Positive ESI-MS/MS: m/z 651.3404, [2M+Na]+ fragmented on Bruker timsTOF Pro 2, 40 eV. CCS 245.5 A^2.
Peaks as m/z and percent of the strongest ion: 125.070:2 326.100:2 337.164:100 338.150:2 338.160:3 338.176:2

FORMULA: C17H22N4O2
RDBE: 9
GROUPS: methoxy; urea; benzene ring; pyrrolidine; pyrazole
SMILES: COc1ccc(C2CCCN2C(=O)NCc2c[nH]nc2C)cc1
NAME: 2-(4-methoxyphenyl)-N-[(3-methyl-1H-pyrazol-4-yl)methyl]pyrrolidine-1-carboxamide
